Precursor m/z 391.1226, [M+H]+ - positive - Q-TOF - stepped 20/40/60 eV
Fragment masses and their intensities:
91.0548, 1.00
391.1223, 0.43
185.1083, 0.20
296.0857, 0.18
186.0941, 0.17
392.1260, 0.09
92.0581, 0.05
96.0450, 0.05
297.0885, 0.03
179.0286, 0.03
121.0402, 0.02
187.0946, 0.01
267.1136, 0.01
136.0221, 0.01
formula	C21H18N4O2S
groups	amide; benzene ring; pyridine; thiophene
smiles	O=C(CCc1nc(-c2ccsc2)no1)N(Cc1ccccc1)c1ccncc1
